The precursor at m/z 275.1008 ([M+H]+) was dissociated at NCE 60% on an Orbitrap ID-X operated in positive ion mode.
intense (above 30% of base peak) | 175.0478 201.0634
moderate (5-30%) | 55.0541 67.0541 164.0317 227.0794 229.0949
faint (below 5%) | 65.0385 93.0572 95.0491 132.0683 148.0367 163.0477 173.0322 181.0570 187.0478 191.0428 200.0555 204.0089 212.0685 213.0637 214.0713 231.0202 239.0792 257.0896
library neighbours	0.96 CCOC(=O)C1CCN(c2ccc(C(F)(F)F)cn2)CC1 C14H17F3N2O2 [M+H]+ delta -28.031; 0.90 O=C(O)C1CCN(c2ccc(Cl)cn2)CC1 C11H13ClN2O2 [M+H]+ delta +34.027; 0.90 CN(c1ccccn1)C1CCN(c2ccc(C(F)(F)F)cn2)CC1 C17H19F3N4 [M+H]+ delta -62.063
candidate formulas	C7H19FN4O2S2 (+0.6 ppm), C15H15FN2S (-1.7 ppm), C7H19N2O7P (+2.0 ppm), C12H13F3N2O2 (+2.2 ppm), C17H16ClF (+3.9 ppm); 15 CHNOPSFCl formulas within 5 ppm
formula	C12H13F3N2O2
smiles	O=C(O)C1CCN(c2ccc(C(F)(F)F)cn2)CC1
